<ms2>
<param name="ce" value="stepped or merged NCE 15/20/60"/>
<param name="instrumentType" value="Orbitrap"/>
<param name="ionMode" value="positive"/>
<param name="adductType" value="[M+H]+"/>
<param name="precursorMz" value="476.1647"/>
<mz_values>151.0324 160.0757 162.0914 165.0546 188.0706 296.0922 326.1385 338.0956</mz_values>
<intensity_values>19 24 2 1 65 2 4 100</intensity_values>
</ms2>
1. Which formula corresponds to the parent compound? C26H25N3O4S
2. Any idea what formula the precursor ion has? C26H26N3O4S+
3. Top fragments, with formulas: 338.0956 C18H16N3O2S+; 188.0706 C11H10NO2+; 160.0757 C10H10NO+
4. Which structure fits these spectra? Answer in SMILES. COc1ccc(C2C(C(=O)Nc3nc4ccccc4s3)=C(C)NC3=C2C(=O)CCC3)c(OC)c1
5. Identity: N-(1,3-BENZOTHIAZOL-2-YL)-4-(2,4-DIMETHOXYPHENYL)-2-METHYL-5-OXO-1,4,5,6,7,8-HEXAHYDROQUINOLINE-3-CARBOXAMIDE
